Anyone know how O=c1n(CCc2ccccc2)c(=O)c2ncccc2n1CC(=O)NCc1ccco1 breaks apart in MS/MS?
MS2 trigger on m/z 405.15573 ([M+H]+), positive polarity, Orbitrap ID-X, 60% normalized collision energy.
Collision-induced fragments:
**30-100%** 81.03323; 105.06966
**5-30%** 79.05397; 103.05401; 107.06018; 151.05018
**0-5%** 53.03836; 78.03354; 95.04891; 176.04570; 204.04088
